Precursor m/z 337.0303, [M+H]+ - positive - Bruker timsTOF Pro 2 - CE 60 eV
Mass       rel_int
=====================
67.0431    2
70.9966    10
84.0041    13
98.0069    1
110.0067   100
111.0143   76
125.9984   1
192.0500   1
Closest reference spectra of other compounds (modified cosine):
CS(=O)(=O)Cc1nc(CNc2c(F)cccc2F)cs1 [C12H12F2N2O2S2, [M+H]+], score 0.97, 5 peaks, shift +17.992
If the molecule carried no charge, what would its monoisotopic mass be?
336.0214
Candidate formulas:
C11H10F2N2O6S (+0.8 ppm), C15H13O5PS (+2.7 ppm), C12H11F3N2O2S2 (+4.8 ppm), C17H11F3S2 (-7.2 ppm); 119 CHNOPSFCl formulas within 10 ppm
Formula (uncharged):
C12H11F3N2O2S2
Formula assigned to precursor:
C12H12F3N2O2S2+
What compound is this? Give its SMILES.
O=S(C)(=O)Cc1nc(CNc2c(F)cc(F)cc2F)cs1
